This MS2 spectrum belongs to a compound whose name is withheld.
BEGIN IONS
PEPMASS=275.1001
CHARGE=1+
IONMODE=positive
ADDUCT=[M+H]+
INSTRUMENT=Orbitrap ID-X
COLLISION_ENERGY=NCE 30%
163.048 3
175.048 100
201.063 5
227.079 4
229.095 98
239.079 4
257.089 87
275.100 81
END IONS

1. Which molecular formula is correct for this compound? C12H13F3N2O2
2. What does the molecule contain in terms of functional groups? carboxylic acid; pyridine; piperidine; trifluoromethyl
3. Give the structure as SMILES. O=C(O)C1CCN(c2ccc(C(F)(F)F)cn2)CC1
